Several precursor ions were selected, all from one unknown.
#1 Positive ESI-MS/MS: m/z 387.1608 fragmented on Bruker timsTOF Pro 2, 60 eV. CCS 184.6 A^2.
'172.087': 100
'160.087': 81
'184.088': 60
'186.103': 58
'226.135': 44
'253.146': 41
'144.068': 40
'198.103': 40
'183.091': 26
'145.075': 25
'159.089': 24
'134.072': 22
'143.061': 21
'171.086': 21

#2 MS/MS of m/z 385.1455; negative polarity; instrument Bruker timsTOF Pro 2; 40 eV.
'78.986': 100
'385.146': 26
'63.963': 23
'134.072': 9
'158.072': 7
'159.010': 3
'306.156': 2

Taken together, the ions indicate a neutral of 386.1535 from 387.1608 as [M+H]+, 386.1528 from 385.1455 as [M-H]-.
FORMULA	C18H22N6O2S
FRAGMENTS	from the [M+H]+ precursor, 226.135 C14H16N3+; 186.103 C11H12N3+; 184.088 C11H10N3+; 172.087 C10H10N3+; 160.087 C9H10N3+
SMILES	Cc1ccc2ncnc(N3CCCC(c4n[nH]cc4NS(C)(=O)=O)C3)c2c1
